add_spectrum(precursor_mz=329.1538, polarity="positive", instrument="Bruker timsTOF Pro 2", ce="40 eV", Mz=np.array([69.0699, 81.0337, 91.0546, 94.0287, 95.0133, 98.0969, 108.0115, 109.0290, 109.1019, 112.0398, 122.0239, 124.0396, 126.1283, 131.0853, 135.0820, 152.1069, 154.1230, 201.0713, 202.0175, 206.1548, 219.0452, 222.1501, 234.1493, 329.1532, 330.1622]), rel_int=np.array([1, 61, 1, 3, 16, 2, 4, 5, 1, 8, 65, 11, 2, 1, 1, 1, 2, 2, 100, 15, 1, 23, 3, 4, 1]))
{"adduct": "[M+H]+", "neutral_mass": "328.1457", "formula": "C15H24N2O4S", "rdbe": "5", "groups": "amide, sulfonamide, furan", "smiles": "CC1CCCC(C)N(C(=O)c2ccc(CNS(C)(=O)=O)o2)C1"}
